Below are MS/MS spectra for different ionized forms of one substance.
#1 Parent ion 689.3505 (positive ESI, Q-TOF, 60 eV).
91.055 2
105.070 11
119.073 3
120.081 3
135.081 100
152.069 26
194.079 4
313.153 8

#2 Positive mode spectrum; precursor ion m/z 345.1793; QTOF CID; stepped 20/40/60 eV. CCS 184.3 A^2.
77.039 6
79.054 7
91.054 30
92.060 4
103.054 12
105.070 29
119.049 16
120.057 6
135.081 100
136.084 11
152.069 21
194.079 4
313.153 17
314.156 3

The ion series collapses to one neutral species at 344.1716 from 689.3505 as [2M+H]+; 344.1720 from 345.1793 as [M+H]+.
{"formula": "C17H23F3N2O2", "fragments": "from the [M+H]+ precursor, 313.153 C16H20F3N2O+; 152.069 C6H9F3N+; 135.081 C9H11O+; 105.070 C8H9+; 91.054 C7H7+", "smiles": "COCc1ccc(CNC2CCC(C(F)(F)F)N(C(C)=O)C2)cc1", "name": "1-[5-({[4-(methoxymethyl)phenyl]methyl}amino)-2-(trifluoromethyl)piperidin-1-yl]ethan-1-one"}
